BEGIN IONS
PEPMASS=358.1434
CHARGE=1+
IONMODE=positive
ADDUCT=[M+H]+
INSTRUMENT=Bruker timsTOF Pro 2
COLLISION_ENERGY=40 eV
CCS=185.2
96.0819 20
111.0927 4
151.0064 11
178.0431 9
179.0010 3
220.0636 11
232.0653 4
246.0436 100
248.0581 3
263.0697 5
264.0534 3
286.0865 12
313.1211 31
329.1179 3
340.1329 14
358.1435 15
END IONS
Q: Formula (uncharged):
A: C18H20ClN5O
Q: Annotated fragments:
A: 340.1329 C18H19ClN5+; 313.1211 C17H18ClN4+; 286.0865 C14H13ClN5+; 246.0436 C12H9ClN3O+; 96.0819 C6H10N+
Q: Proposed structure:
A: O=C(c1nc(C2CC2)n(-c2ccccc2Cl)n1)N1CCC2CNCC21
